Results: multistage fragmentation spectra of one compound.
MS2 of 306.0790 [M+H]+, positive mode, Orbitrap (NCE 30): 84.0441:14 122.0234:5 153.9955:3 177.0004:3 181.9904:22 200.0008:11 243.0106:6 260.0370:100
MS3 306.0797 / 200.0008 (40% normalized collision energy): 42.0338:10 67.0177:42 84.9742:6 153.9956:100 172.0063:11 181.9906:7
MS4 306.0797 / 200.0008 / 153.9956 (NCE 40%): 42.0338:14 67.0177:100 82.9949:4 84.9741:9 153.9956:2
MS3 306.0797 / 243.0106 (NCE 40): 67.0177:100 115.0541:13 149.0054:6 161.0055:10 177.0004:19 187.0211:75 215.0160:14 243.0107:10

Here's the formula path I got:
C15H16NO4S+, minus C8H10 gives C7H6NO4S+, minus CH2O2 gives C6H4NO2S+
C15H16NO4S+, minus C2H9NO gives C13H7O3S+
formula	C15H15NO4S
smiles	CCOC(=O)c1c(C)[nH]c(=O)c(Sc2ccccc2)c1O
